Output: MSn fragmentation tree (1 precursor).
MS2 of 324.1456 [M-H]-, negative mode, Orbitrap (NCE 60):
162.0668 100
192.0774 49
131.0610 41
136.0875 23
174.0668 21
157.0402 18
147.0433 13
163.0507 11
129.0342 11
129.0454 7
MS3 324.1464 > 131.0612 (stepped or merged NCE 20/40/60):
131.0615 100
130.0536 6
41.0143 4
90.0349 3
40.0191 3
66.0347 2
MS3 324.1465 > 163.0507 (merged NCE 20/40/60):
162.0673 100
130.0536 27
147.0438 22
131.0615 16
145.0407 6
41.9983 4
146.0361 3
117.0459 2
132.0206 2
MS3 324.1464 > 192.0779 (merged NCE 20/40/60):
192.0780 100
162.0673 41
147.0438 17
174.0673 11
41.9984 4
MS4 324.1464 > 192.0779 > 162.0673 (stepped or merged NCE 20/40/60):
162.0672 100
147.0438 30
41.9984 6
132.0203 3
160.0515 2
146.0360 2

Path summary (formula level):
C17H18N5O2- -(C9H11N3O2)-> C8H7N2-
C17H18N5O2- -(C9H11N3)-> C8H7N2O2-
C17H18N5O2- -(C8H8N2)-> C9H10N3O2- -(CH2O)-> C8H8N3O-
Formula	C17H19N5O2
Smiles	O=C(Cc1ccc2cn[nH]c2c1)Nc1cc(C2CCOCC2)[nH]n1
